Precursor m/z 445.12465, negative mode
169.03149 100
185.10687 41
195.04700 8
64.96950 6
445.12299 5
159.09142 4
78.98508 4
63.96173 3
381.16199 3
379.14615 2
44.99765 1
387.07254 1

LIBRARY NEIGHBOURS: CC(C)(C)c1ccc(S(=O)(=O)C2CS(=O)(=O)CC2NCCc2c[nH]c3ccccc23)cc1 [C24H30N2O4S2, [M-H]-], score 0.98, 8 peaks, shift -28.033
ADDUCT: [M-H]-
FORMULA: C22H26N2O4S2
FRAGMENTS: 195.04700 C10H11O2S-; 185.10687 C12H13N2-; 169.03149 C8H9O2S-; 159.09142 C10H11N2-; 78.98508 CH3O2S-; 64.96950 HO2S-; 63.96173 O2S-
SMILES: CCc1ccc(S(=O)(=O)C2CS(=O)(=O)CC2NCCc2c[nH]c3ccccc23)cc1
INSTRUMENT: Orbitrap ID-X
COLLISION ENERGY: NCE 20
